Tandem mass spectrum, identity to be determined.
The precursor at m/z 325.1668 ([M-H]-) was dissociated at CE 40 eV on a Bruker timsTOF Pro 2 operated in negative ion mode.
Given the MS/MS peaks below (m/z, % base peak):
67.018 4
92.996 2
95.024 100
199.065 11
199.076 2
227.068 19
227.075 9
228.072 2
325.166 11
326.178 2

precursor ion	C18H21N4O2-
formula	C18H22N4O2
rdbe	10
groups	amide, tertiary amine, benzene ring, piperidine
smiles	C(c1ccc(NC(=O)c2ccc(=O)[nH]n2)cc1)N1CCCC(C)C1
name	N-{4-[(3-methylpiperidin-1-yl)methyl]phenyl}-6-oxo-1,6-dihydropyridazine-3-carboxamide
